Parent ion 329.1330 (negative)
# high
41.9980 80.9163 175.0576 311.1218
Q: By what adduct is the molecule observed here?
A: [M-H]-
Q: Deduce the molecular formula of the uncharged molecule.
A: C18H22N2O2S
Q: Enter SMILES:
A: Cc1c(Cc2ccccc2)sc(NC(=O)C(C)(C)C)c1C(N)=O
Q: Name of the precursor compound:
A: 5-benzyl-2-[(2,2-dimethylpropanoyl)amino]-4-methyl-3-thiophenecarboxamide
Q: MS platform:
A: Orbitrap ID-X
Q: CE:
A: NCE 60%
